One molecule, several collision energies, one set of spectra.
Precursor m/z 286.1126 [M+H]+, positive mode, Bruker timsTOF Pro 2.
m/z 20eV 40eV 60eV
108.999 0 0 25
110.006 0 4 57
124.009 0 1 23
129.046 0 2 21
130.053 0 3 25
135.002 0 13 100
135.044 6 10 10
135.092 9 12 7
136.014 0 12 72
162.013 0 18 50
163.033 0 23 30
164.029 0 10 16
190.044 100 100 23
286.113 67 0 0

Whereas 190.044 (C9H8N3S+) is the most intense fragment under gentle conditions, 135.002 (C6H3N2S+) prevails under harsh ones.
Give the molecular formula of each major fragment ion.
190.044 C9H8N3S+, 164.029 C7H6N3S+, 163.033 C8H7N2S+, 162.013 C7H4N3S+, 135.092 C8H11N2+, 135.002 C6H3N2S+
Empirical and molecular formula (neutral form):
C14H15N5S
Give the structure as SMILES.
Cc1cc(C)n(C2CN(c3ncnc4sccc34)C2)n1
Name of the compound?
3,5-dimethyl-1-(1-{thieno[2,3-d]pyrimidin-4-yl}azetidin-3-yl)-1H-pyrazole
